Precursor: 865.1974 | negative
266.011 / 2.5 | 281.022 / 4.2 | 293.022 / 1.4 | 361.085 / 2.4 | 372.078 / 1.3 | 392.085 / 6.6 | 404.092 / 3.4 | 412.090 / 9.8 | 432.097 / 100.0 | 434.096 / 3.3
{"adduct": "[2M-H]-", "neutral_mass": "433.1032", "formula": "C16H18F3N5O4S", "fragments": "412.090 C16H16F2N5O4S-", "rdbe": "9", "smiles": "O=C(NCC(F)(F)F)c1cccc(S(=O)(=O)N2CCCC(c3nc(=O)[nH][nH]3)C2)c1", "instrument": "Bruker timsTOF Pro 2", "collision_energy": "60 eV", "ccs": "262.1"}
